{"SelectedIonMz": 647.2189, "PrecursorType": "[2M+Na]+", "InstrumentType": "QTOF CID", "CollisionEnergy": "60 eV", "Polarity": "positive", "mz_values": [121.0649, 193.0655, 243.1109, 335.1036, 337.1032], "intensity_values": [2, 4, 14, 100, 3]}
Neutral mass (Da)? 312.1144. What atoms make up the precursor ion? C28H40N4NaO8S2+. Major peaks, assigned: 335.1036 C14H20N2NaO4S+; 243.1109 C12H16N2NaO2+. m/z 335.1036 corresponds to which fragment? C14H20N2NaO4S+. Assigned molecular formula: C14H20N2O4S. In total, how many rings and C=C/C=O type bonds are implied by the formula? 6. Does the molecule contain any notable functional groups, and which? amide; phenol; sulfonamide; benzene ring. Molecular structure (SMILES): CC(c1cccc(O)c1)N(C)C(=O)CN1CCCS1(=O)=O.
